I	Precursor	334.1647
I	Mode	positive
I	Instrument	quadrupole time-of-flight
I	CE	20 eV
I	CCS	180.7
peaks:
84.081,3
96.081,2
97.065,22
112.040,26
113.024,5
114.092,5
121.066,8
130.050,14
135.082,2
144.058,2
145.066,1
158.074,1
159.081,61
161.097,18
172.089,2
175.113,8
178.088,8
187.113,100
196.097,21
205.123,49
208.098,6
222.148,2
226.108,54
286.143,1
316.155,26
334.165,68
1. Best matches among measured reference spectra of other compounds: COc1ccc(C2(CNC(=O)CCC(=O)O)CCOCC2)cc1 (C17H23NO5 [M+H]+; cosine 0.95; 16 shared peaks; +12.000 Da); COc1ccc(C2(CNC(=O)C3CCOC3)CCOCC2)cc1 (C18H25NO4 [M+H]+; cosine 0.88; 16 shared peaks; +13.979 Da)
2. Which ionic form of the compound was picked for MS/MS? [M+H]+
3. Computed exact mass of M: 333.1576
4. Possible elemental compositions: C18H23NO5 (-0.6 ppm), C19H27NS2 (-3.2 ppm), C15H24FNO6 (-4.0 ppm), C8H25Cl2N9O (+4.5 ppm); 37 CHNOPSFCl formulas within 10 ppm
5. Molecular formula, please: C18H23NO5
6. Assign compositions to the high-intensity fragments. 226.108 C11H16NO4+; 205.123 C13H17O2+; 187.113 C13H15O+; 159.081 C11H11O+; 112.040 C5H6NO2+
7. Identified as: 2-({[4-(4-methoxyphenyl)oxan-4-yl]methyl}carbamoyl)cyclopropane-1-carboxylic acid
8. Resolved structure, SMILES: COc1ccc(C2(CNC(=O)C3CC3C(=O)O)CCOCC2)cc1
